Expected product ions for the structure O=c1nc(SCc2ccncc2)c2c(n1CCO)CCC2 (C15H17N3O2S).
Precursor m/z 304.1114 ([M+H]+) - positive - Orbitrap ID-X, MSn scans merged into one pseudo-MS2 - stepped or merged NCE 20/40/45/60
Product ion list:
peak_list = {65.039: 7, 92.049: (16, "C6H6N+"), 93.057: (10, "C6H7N+"), 163.087: (8, "C9H11N2O+"), 169.043: (11, "C7H9N2OS+"), 194.105: 8, 212.061: (7, "C9H12N2O2S+"), 304.111: (100, "C15H18N3O2S+")}
